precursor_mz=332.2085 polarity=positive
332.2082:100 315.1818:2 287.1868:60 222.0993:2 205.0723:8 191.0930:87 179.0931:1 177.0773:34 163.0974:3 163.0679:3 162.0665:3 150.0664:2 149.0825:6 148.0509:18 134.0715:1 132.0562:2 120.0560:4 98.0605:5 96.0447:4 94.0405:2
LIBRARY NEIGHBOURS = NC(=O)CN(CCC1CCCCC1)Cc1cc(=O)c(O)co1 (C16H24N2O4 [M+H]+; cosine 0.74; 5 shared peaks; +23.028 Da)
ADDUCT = [M+H]+
CANDIDATE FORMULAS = C17H25N5O2 (+1.2 ppm), C17H33NOS2 (+2.6 ppm), C9H26FN7O5 (+9.9 ppm); 17 CHNOPSFCl formulas within 10 ppm
FORMULA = C17H25N5O2
GROUPS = amide; tertiary amine; pyrazole; pyrimidine
SMILES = NC(=O)CN(CCC1CCCCC1)Cc1cc(=O)n2nccc2[nH]1
INSTRUMENT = Bruker timsTOF Pro 2
COLLISION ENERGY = 20/40/60 eV combined
CCS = 180.5
